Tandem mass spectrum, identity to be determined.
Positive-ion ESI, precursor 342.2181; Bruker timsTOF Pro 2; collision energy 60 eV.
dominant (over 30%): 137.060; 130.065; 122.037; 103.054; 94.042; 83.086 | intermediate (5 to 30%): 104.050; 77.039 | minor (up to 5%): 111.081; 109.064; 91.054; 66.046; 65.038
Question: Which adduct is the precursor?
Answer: [M+H]+
Question: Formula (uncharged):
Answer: C20H27N3O2
Question: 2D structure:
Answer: CCN(C(=O)CNC(=O)CC1CCCC1)C(C)c1ccc(C#N)cc1
